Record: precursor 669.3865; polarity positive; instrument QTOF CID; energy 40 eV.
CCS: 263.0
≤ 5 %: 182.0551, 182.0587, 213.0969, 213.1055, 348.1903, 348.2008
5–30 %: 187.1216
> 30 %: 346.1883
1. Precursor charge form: [2M+Na]+
2. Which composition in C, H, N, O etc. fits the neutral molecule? C20H25N3O
3. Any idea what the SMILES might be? Cc1cccnc1C(NC(=O)NC1Cc2ccccc2C1)C(C)C
